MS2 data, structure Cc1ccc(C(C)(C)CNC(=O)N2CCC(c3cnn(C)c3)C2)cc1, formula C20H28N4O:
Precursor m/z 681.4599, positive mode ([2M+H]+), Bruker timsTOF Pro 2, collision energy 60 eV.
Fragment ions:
+++ [30-100%]: m/z 123.093 [C7H11N2+], 135.092 [C8H11N2+], 152.119 [C8H14N3+], 178.099 [C9H12N3O+], 195.125 [C9H15N4O+], 341.236 [C20H29N4O+]
++ [5-30%]: m/z 105.070
+ [0-5%]: m/z 95.061 [C5H7N2+], 119.086 [C9H11+], 147.115
